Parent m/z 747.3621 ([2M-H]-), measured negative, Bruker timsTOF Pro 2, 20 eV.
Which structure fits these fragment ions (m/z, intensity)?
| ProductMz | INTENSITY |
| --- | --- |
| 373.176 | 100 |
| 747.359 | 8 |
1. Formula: C20H26N2O5
